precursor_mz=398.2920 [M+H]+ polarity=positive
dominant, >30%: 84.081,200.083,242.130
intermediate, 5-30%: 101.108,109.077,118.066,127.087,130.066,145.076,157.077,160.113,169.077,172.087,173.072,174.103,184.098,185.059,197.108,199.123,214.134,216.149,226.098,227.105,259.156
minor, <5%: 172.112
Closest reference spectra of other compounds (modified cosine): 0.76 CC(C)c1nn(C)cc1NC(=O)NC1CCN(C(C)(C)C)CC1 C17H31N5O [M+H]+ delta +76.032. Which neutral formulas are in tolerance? C23H35N5O (+1.4 ppm), C20H36FN5O2 (-1.5 ppm), C18H35F4N5 (+4.7 ppm), C20H39N5OS (-7.1 ppm), C16H40N5O4P (+7.4 ppm); 20 CHNOPSFCl formulas within 10 ppm. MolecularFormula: C23H35N5O. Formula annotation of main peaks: 242.130 C14H16N3O+; 200.083 C11H10N3O+; 199.123 C13H15N2+; 157.077 C10H9N2+; 84.081 C5H10N+. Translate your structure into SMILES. Cc1ccccc1-n1ncc(NC(=O)NC2CCN(C(C)(C)C)CC2)c1C(C)C. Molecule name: 1-(1-tert-butylpiperidin-4-yl)-3-[1-(2-methylphenyl)-5-(propan-2-yl)-1H-pyrazol-4-yl]urea. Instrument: Bruker timsTOF Pro 2. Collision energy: 60 eV. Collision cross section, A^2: 205.2.
